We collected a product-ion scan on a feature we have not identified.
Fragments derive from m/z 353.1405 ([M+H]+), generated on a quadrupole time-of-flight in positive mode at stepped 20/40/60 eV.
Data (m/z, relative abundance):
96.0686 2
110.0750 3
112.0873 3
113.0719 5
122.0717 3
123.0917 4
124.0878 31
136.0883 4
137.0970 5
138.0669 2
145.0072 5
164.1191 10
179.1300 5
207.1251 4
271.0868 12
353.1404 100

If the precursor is [M+H]+, then M = 353.1405 - 1.0073 = 352.1332 Da.
At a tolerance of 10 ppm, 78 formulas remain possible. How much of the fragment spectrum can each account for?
C12H25N4O4PS -0.5 ppm, 100%
C15H26Cl2N2O3 +3.3 ppm, 100%
C12H14F2N10O +3.4 ppm, 100%
C14H20N6O3S +4.2 ppm, 100%
The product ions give C14H20N6O3S and C15H26Cl2N2O3 the same support; formula: C14H20N6O3S (+4.2 ppm, RDBE 8).
Observed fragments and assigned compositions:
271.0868 C10H15N4O3S+, loss of C4H6N2
179.1300 C9H15N4+, loss of C5H6N2O3S
164.1191 C9H14N3+, loss of C5H7N3O3S
124.0878 C6H10N3+, loss of C8H11N3O3S
113.0719 C5H9N2O+, loss of C9H12N4O2S
Suggested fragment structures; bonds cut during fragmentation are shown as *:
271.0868 *S(=O)(=O)NC1CCCN(c2cc(C)nn2C)C1=O
124.0878 *CN(*)c1cc(C)nn1C
113.0719 *NC1CCCN(*)C1=O
We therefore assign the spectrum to Cc1cc(N2CCCC(NS(=O)(=O)c3ccnn3C)C2=O)n(C)n1, a compound of formula C14H20N6O3S.
